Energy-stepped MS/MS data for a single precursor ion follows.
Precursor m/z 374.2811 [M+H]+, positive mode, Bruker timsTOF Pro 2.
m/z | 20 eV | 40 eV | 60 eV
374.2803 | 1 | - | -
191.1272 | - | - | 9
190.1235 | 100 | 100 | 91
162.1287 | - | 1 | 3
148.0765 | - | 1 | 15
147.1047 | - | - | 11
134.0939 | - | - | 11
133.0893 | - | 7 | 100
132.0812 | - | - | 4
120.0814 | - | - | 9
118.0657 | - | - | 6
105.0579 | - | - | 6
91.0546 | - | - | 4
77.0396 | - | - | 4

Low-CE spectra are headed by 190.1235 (C12H16NO+); high-CE spectra are headed by 133.0893 (C9H11N+).
Formula: C22H35N3O2
Smiles: CCCN(CC)c1ccc(C(=O)N2CCN(CC3CCOCC3)CC2)cc1
Name: N-ethyl-4-{4-[(oxan-4-yl)methyl]piperazine-1-carbonyl}-N-propylaniline
